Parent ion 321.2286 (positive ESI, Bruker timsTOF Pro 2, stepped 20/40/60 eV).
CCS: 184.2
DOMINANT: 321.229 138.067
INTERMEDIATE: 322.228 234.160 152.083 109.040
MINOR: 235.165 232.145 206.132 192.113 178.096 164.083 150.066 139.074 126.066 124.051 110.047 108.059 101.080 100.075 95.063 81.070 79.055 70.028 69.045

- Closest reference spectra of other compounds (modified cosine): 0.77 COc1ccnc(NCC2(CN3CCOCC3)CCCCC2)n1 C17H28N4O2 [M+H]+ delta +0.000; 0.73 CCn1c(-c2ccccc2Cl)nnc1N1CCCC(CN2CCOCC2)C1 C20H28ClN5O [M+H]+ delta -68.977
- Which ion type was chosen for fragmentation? [M+H]+
- Formula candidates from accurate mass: C17H28N4O2 (+0.3 ppm), C12H29ClN8 (+3.0 ppm), C15H33N2O3P (-4.9 ppm), C10H25FN10O (+5.1 ppm), C17H33FO2S (+8.7 ppm); 12 CHNOPSFCl formulas within 10 ppm
- Empirical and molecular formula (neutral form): C17H28N4O2
- What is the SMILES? COc1ccnc(N2CCC(CCCN3CCOCC3)CC2)n1
